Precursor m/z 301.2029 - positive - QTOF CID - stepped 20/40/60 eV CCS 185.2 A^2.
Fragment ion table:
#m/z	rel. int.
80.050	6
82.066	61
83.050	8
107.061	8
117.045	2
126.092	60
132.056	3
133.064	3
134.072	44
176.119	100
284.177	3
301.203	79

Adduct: [M+H]+
Formula: C17H24N4O
Smiles: C1CC(CC(=O)Nc2ccc3nn(C(C)C)cc3c2)CCN1
